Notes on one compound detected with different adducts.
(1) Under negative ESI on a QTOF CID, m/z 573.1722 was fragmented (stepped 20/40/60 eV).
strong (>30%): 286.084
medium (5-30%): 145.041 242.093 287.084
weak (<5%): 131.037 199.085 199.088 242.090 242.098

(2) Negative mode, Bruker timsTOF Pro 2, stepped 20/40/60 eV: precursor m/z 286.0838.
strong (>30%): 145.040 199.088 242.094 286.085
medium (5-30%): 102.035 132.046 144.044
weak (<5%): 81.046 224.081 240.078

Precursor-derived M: 287.0897 from 573.1722 as [2M-H]-, 287.0911 from 286.0838 as [M-H]-.
Q: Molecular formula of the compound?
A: C14H13N3O4
Q: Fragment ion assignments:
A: from the [2M-H]- precursor, 286.084 C14H12N3O4-; 242.093 C13H12N3O2-; 145.041 C8H5N2O-
Q: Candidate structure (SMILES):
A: O=C(O)C1CCCN1C(=O)c1n[nH]c(=O)c2ccccc12
Q: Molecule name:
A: 1-(4-oxo-3,4-dihydrophthalazine-1-carbonyl)pyrrolidine-2-carboxylic acid
